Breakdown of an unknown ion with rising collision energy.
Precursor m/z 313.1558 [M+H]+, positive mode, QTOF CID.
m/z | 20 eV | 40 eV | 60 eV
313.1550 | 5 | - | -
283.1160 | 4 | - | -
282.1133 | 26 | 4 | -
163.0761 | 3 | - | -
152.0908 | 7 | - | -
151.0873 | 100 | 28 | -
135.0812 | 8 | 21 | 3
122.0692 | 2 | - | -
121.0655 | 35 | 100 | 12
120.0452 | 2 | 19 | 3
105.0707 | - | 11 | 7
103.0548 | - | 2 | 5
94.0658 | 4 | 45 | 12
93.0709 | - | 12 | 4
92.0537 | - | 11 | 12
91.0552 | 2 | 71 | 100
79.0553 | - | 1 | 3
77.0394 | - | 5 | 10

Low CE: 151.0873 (C8H11N2O+) most intense. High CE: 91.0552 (C7H7+) most intense.
- Suggest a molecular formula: C18H20N2O3
- Elucidated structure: CNC(=O)c1cccc(NC(=O)CCc2ccccc2OC)c1
